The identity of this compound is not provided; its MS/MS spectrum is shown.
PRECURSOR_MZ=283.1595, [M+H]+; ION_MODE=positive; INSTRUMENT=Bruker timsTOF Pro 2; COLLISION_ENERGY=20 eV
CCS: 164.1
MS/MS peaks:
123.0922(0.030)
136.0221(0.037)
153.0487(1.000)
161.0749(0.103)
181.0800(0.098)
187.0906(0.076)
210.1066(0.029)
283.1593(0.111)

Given [M+H]+, one obtains M = 283.1595 - 1.0073 = 282.1522 Da.
Even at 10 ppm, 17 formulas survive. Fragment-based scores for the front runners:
C10H23FN4O2S -1.2 ppm, 13%
C13H22N4OS +2.8 ppm, 100%
C11H27N2O2PS -3.1 ppm, 13%
C12H24ClFN2O2 +4.2 ppm, 82%
Fragment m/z 136.0221 (C7H6NS+) is derivable from C13H22N4OS only; C12H24ClFN2O2 lacks the atoms for it.
We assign C13H22N4OS, which fits the MS/MS peaks best (+2.8 ppm; RDBE = 5).
MS2 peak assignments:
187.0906 C8H15N2OS+, loss of C5H8N2
181.0800 C9H13N2S+, loss of C4H10N2O
161.0749 C6H13N2OS+, loss of C7H10N2
153.0487 C7H9N2S+, loss of C6H14N2O
136.0221 C7H6NS+, loss of C6H17N3O
Likely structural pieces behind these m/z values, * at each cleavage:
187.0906 *C1CSCCN1CC(=O)N(C)C
181.0800 *CCSCC(*)c1cnn(CC)c1
161.0749 *SCCN(*)CC(=O)N(C)C
153.0487 *SCC(*)c1cnn(CC)c1
This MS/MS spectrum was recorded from c1nn(CC)cc1C1CSCCN1CC(=O)N(C)C, which has the formula C13H22N4OS.
